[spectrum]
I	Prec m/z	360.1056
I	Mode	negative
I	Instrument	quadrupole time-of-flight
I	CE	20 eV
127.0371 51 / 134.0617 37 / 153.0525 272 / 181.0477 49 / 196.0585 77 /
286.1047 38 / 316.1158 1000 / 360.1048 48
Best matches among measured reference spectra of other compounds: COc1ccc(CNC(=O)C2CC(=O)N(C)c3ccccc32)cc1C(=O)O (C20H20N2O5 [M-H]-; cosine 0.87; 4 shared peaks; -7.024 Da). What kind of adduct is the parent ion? [M-H]-. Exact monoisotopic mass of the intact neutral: 361.1126. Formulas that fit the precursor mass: C19H17F2NO4 (+0.9 ppm), C10H16F5N7S (+5.7 ppm), C11H22ClF2N5O2S (-6.1 ppm), C19H18ClF2N3 (-7.9 ppm); 89 CHNOPSFCl formulas within 10 ppm. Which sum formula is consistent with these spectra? C19H17F2NO4. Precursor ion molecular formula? C19H16F2NO4-. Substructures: carboxylic acid, amide, methoxy, benzene ring, aryl fluoride. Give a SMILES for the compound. COc1ccc(CNC(=O)C2CC2c2ccc(F)c(F)c2)cc1C(=O)O.
